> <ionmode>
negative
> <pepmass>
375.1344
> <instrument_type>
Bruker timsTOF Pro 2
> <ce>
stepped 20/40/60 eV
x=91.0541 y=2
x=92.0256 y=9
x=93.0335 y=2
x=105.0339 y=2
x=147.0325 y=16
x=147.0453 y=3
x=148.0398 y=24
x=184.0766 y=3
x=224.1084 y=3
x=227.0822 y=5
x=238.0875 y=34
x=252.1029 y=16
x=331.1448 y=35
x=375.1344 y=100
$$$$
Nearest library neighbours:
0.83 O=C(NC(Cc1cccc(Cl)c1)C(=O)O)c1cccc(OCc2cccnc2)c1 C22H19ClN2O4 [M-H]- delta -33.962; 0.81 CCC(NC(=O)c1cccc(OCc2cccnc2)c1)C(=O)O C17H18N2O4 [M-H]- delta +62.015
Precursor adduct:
[M-H]-
Which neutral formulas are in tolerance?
C12H18F2N8O4 (-0.6 ppm), C22H20N2O4 (-1.7 ppm), C19H30Cl2OS (+5.9 ppm), C14H24F4N2O3S (-7.2 ppm); 108 CHNOPSFCl formulas within 10 ppm
Assigned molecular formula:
C22H20N2O4
Compound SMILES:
O=C(NC(Cc1ccccc1)C(=O)O)c1cccc(OCc2cccnc2)c1
